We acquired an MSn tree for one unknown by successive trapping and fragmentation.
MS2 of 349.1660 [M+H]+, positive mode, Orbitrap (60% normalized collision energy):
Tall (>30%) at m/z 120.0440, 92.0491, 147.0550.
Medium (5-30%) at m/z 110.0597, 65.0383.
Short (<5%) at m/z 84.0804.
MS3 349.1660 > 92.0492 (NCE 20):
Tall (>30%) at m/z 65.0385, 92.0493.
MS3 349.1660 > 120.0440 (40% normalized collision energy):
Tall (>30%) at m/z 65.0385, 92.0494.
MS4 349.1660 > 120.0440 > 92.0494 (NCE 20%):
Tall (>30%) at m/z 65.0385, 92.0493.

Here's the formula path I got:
C20H21N4O2+ -(C14H15N3O2)-> C6H6N+
C20H21N4O2+ -(C13H15N3O)-> C7H6NO+ -(CO)-> C6H6N+
formula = C20H20N4O2
smiles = c1cccc2c(=O)n(C3CCN(C(=O)c4cnccc4C)CC3)cnc12
